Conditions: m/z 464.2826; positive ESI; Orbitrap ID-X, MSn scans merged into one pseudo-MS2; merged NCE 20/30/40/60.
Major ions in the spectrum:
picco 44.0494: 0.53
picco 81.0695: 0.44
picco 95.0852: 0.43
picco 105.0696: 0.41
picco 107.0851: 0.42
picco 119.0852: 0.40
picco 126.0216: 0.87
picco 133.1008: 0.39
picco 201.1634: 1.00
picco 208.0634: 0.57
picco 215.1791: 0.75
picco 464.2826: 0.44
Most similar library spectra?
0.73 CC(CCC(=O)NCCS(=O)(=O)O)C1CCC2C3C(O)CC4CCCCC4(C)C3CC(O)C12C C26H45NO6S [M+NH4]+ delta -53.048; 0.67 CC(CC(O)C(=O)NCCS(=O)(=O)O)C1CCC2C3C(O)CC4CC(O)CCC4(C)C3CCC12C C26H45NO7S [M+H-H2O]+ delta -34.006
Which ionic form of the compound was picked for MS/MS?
[M+H-2H2O]+
From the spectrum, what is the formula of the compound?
C26H45NO6S
Note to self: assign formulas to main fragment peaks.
215.1791 C16H23+; 201.1634 C15H21+; 126.0216 C2H8NO3S+
Q: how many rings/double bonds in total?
5
To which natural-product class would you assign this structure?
Terpenoids / Steroids
Please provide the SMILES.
CC(CCC(=O)NCCS(=O)(=O)O)C1CCC2C3C(O)CC4CC(O)CCC4(C)C3CCC12C
Producer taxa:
Homo sapiens
